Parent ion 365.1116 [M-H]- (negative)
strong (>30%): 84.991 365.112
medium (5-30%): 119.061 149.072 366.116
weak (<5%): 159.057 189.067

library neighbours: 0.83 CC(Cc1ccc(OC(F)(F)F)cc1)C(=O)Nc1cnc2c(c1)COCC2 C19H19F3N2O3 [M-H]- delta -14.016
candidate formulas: C18H17F3N2O3 (-0.7 ppm), C13H23FN4O3S2 (-1.9 ppm), C11H17F3N8OS (-2.6 ppm), C16H22F3O4P (-5.2 ppm), C11H20F2N8S2 (-8.6 ppm); 120 CHNOPSFCl formulas within 10 ppm
formula: C18H17F3N2O3
smiles: c12ncc(NC(=O)CCc3ccccc3OC(F)(F)F)cc1COCC2
instrument: Bruker timsTOF Pro 2
collision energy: 20/40/60 eV combined
ccs: 187.0
